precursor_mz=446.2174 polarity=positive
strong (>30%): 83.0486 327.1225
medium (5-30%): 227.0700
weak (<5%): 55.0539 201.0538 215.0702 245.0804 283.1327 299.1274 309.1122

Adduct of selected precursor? [M+NH4]+
Composition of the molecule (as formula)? C24H28O7
Major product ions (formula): 327.1225 C19H19O5+, 227.0700 C14H11O3+, 83.0486 C5H7O+, 55.0539 C4H7+
RDBE: 11
State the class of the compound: Phenylpropanoids and polyketides / Coumarins and derivatives
Natural-product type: Shikimates and Phenylpropanoids / Coumarins / Pyranocoumarins
Which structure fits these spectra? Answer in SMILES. CC=C(C)C(=O)OC1C(OC(=O)CC(C)C)c2c(ccc3ccc(=O)oc23)OC1(C)C
What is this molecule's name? Praeruptorin E
Organism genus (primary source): Rhinacanthus
Instrument: Orbitrap ID-X
Collision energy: NCE 20
